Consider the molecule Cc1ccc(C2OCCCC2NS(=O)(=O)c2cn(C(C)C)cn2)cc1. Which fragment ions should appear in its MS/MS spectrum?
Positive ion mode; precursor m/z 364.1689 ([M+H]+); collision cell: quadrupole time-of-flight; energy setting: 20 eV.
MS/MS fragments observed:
364.1699 788
213.1398 136
191.1313 89
190.0656 584
175.1125 999
173.0971 75
173.0391 44
157.1020 21
147.1051 31
105.0709 87
CCS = 183.1
